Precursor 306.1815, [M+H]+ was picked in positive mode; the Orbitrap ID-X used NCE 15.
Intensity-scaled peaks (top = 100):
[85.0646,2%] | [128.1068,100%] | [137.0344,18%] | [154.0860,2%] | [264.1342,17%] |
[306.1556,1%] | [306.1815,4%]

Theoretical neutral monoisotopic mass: 305.1739
Which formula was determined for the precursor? C16H24N3O3+
Determine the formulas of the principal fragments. 264.1342 C13H18N3O3+; 137.0344 C6H5N2O2+; 128.1068 C7H14NO+
m/z 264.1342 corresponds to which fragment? C13H18N3O3+
Detected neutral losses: C3H6 (propene) to 264.1342
Formula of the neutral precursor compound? C16H23N3O3
Count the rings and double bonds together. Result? 7
functional_groups: urea, pyridine
What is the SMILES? CC(C)Oc1ncccc1NC(=O)N1CCOCC2(CC2)C1
